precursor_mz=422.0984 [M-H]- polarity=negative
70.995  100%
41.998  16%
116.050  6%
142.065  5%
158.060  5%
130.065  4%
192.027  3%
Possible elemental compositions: C22H15F6NO (-0.3 ppm), C16H23ClF5NO2S (-0.3 ppm), C15H18FN9OS2 (-0.7 ppm), C22H18FN3O3S (+0.9 ppm), C17H21F4N3OS2 (-1.3 ppm); 110 CHNOPSFCl formulas within 5 ppm. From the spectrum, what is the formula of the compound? C22H18FN3O3S. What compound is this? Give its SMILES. Cc1nc(-c2ccccc2F)sc1C(=O)NC(Cc1c[nH]c2ccccc12)C(=O)O. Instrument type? Orbitrap ID-X. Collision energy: NCE 60%.
